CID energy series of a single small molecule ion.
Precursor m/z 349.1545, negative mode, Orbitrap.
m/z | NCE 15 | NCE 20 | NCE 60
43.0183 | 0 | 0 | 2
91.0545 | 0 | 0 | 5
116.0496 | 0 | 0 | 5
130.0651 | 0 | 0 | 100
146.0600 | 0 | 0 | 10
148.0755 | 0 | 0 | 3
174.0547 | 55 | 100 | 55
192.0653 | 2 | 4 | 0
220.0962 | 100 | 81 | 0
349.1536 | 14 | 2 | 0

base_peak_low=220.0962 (C12H14NO3-); base_peak_high=130.0651 (C9H8N-)
Give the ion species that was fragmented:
[M-H]-
Molecular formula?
C21H22N2O3
Predicted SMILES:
CCOC(=O)C(Cc1c[nH]c2ccccc12)NC(=O)c1ccc(C)cc1
